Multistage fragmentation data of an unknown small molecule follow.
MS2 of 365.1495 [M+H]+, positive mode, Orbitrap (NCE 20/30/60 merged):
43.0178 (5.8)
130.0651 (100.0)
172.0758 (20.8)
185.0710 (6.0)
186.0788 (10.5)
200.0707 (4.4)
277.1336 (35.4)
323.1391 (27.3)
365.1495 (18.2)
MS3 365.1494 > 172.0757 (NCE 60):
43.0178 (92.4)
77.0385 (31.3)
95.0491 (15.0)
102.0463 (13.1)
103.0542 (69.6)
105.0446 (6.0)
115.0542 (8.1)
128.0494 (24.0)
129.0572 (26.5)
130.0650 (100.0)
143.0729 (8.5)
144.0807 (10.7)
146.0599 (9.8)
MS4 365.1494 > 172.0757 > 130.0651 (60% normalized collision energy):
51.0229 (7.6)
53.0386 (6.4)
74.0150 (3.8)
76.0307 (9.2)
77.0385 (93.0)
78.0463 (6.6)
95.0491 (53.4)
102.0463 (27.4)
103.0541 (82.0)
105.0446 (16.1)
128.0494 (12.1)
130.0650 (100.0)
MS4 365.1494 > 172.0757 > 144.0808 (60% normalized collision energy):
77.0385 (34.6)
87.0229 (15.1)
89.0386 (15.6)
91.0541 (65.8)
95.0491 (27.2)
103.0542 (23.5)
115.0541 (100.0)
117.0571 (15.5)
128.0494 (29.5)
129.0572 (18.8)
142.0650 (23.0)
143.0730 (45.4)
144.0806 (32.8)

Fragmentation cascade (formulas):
C21H21N2O4+ -(C10H11NO3)-> C11H10NO+ -(C2H2O)-> C9H8N+
C21H21N2O4+ -(C10H11NO3)-> C11H10NO+ -(CO)-> C10H10N+
1. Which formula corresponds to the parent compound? C21H20N2O4
2. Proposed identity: EiM08-11072
3. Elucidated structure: CC(=O)c1cn(CC(=O)NC(Cc2ccccc2)C(=O)O)c2ccccc12
